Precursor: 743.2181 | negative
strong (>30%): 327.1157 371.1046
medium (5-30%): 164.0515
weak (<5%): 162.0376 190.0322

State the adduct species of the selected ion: [2M-H]-. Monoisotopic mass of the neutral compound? 372.1121. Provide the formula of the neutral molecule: C19H17FN2O5. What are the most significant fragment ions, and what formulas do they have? 371.1046 C19H16FN2O5-; 164.0515 C9H7FNO-. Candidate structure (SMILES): COc1ccc(CNC(=O)C2CC(=O)Nc3cc(F)ccc32)cc1C(=O)O. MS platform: Bruker timsTOF Pro 2. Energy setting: 40 eV. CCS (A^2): 264.4.
